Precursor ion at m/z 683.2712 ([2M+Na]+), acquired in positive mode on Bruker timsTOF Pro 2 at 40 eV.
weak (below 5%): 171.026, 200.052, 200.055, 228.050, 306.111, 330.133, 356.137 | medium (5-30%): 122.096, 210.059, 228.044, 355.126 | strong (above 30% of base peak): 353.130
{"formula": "C18H22N2O2S", "smiles": "Cc1cccc(C)c1NC(=O)CN(C)C(=O)CCc1cccs1"}
